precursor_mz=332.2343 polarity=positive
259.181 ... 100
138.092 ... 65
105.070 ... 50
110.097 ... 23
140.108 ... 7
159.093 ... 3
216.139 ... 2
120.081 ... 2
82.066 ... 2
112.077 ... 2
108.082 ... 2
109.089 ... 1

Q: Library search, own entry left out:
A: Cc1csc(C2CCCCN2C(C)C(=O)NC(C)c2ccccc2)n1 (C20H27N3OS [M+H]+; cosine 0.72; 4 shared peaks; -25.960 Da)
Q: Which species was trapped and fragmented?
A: [M+H]+
Q: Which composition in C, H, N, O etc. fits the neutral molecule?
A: C19H29N3O2
Q: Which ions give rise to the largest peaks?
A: 259.181 C16H23N2O+; 140.108 C8H14NO+; 138.092 C8H12NO+; 110.097 C7H12N+; 105.070 C8H9+
Q: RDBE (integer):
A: 7
Q: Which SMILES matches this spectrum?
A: c1cc(C)ccc1CNC(=O)C1CCN(C(C)C(=O)N(C)C)CC1
Q: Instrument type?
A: Bruker timsTOF Pro 2
Q: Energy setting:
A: 40 eV
Q: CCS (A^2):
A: 188.4
